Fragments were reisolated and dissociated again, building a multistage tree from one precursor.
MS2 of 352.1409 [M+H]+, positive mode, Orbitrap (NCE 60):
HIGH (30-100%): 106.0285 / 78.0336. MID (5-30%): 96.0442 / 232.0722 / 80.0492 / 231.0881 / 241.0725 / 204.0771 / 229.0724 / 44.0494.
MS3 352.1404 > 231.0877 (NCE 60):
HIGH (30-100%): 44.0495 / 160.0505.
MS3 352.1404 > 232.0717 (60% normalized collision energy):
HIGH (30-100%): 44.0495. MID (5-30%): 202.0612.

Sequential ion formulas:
C18H18N5O3+ -(C7H7NO)-> C11H11N4O2+
C18H18N5O3+ -(C7H8N2)-> C11H10N3O3+
{"formula": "C18H17N5O3", "name": "PIK-90", "smiles": "COc1ccc2c3n(c(=NC(=O)c4cccnc4)nc2c1OC)CCN3"}
